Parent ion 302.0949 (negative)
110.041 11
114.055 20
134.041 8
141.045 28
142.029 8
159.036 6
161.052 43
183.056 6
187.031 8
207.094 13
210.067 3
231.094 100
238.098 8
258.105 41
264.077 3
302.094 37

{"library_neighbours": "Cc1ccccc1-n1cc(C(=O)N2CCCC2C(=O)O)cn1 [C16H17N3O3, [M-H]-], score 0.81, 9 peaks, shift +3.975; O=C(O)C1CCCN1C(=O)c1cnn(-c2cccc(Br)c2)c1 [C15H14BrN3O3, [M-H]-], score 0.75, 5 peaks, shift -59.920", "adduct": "[M-H]-", "formula": "C15H14FN3O3", "fragments": "258.105 C14H13FN3O-; 231.094 C13H12FN2O-; 161.052 C9H6FN2-; 141.045 C9H5N2-; 114.055 C5H8NO2-", "smiles": "O=C(O)C1CCCN1C(=O)c1cnn(-c2ccccc2F)c1", "instrument": "Bruker timsTOF Pro 2", "collision_energy": "stepped 20/40/60 eV", "ccs": "170.9"}
